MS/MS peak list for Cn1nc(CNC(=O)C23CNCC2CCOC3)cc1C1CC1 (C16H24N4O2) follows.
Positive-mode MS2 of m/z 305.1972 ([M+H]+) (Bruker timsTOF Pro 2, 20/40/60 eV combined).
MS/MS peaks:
mass = { 135.0920, 305.1976, 126.0917, 97.0652, 82.0658, 94.0655, 91.0547, 164.1185, 154.0867, 79.0548, 125.0600, 77.0392 };
y = { 100, 69, 7, 6, 5, 4, 3, 3, 3, 3, 2, 2 };
assignment = ["C8H11N2+", "C16H25N4O2+", "C7H12NO+", "C6H9O+", "C5H8N+", "C6H8N+", "C7H7+", "C9H14N3+", "C8H12NO2+", "C6H7+", "C7H9O2+", "C6H5+"]
